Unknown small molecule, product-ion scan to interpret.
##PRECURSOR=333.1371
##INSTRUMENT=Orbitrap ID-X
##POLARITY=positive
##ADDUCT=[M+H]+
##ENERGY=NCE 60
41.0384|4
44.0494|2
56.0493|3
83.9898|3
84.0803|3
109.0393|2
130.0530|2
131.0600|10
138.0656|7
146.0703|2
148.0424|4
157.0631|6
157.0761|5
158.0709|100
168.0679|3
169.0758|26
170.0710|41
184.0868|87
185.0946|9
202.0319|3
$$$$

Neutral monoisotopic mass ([M+H]+): 333.1371 - 1.0073 = 332.1298 Da
Accurate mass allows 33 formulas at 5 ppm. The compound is C16H20N4O2S (-2.6 ppm, 9 rings plus double bonds).
Consistent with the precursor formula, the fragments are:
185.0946 C11H11N3+, loss of C5H10NO2S
184.0868 C11H10N3+, loss of C5H11NO2S
170.0710 C10H8N3+, loss of C6H13NO2S
169.0758 C11H9N2+, loss of C5H12N2O2S
158.0709 C9H8N3+, loss of C7H13NO2S
157.0761 C10H9N2+, loss of C6H12N2O2S
157.0631 C9H7N3+, loss of C7H14NO2S
148.0424 C5H10NO2S+, loss of C11H11N3
131.0600 C8H7N2+, loss of C8H14N2O2S
Q: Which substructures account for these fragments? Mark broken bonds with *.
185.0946 *C1CN(c2ncnc3ccccc23)C1
184.0868 *C1CN(c2ncnc3ccccc23)C1
170.0710 *CN(C*)c1ncnc2ccccc12
148.0424 *CN(C)S(=O)(=O)C1CC1
The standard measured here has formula C16H20N4O2S and structure CN(CC1CN(c2ncnc3ccccc23)C1)S(=O)(=O)C1CC1.
